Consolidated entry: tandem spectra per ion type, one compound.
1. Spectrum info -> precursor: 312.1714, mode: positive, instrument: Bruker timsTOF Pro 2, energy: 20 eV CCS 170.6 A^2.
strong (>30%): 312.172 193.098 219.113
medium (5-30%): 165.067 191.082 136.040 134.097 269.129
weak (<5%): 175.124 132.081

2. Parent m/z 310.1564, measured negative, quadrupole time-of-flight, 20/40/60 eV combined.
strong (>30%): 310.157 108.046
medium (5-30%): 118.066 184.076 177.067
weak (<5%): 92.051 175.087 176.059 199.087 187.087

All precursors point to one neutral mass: 311.1641 from 312.1714 as [M+H]+; 311.1637 from 310.1564 as [M-H]-.
{"formula": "C18H21N3O2", "fragments": "from the [M+H]+ precursor, 219.113 C12H15N2O2+; 193.098 C10H13N2O2+; 191.082 C10H11N2O2+; 165.067 C8H9N2O2+; 136.040 C7H6NO2+", "smiles": "Cc1cc(O)nc(C(=O)N2CCCN(c3ccccc3)CC2)c1"}
